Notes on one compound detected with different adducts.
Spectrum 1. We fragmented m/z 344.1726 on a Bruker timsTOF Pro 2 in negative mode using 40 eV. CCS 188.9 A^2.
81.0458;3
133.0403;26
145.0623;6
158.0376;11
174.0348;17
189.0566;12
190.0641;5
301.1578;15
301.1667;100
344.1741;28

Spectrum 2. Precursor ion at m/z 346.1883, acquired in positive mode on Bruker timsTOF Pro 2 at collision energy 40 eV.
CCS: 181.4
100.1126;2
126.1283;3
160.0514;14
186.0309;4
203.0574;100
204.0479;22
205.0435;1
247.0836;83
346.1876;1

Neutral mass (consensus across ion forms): 345.1799 from 344.1726 as [M-H]-; 345.1810 from 346.1883 as [M+H]+
{"formula": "C17H23N5O3", "fragments": "from the [M+H]+ precursor, 247.0836 C11H11N4O3+; 203.0574 C9H7N4O2+; 186.0309 C9H4N3O2+; 160.0514 C8H6N3O+; 126.1283 C8H16N+", "smiles": "Cc1cc(C(=O)NCCN2CCCCC2C)nc2nc(O)[nH]c(=O)c12"}
